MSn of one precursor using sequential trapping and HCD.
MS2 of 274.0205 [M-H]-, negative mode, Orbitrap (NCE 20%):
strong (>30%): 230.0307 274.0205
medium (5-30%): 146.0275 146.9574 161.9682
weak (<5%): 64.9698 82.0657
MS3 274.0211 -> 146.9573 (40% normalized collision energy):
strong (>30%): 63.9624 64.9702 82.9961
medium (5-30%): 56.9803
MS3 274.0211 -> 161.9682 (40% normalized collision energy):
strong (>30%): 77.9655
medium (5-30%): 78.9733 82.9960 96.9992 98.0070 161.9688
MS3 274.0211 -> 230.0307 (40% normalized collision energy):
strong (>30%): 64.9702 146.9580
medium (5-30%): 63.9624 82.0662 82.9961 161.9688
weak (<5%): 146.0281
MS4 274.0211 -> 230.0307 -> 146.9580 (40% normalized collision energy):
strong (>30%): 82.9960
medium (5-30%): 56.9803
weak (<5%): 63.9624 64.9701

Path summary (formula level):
C10H12NO4S2- -(C6H9NO2)-> C4H3O2S2-
C10H12NO4S2- -(C6H8O2)-> C4H4NO2S2-
C10H12NO4S2- -(CO2)-> C9H12NO2S2- -(C5H9N)-> C4H3O2S2-
Write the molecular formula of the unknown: C10H13NO4S2
Give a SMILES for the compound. O=C(O)C1CCN(S(=O)(=O)c2ccsc2)CC1
